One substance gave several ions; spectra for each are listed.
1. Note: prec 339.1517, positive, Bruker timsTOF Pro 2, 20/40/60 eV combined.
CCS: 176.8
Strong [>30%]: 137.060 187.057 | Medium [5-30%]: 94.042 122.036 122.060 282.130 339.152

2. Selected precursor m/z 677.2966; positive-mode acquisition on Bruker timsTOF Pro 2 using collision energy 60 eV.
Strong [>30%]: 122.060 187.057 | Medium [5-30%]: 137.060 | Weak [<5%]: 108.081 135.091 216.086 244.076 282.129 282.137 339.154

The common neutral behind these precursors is 338.1444 from 339.1517 as [M+H]+; 338.1447 from 677.2966 as [2M+H]+.
- Identify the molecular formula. C17H20F2N2O3
- Give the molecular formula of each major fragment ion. from the [2M+H]+ precursor, 187.057 C9H9F2O2+, 137.060 C8H9O2+, 122.060 C7H8NO+
- Structure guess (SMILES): COc1cc(CN(C)C(=O)c2[nH]c(C)cc2C)ccc1OC(F)F
